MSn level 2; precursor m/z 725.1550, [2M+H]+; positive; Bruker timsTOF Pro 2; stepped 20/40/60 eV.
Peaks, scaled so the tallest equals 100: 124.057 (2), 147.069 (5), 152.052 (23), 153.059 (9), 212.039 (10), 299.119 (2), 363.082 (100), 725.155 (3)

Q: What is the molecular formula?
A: C17H15FN2O4S
Q: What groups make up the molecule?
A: lactam, aniline nitrogen, sulfonamide, benzene ring, aryl fluoride
Q: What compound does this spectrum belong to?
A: 7-[(6-fluoro-3,4-dihydro-2H-1,4-benzoxazin-4-yl)sulfonyl]-1,2,3,4-tetrahydroisoquinolin-1-one
Q: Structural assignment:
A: C1CNC(=O)c2cc(S(=O)(=O)N3CCOc4ccc(F)cc43)ccc21
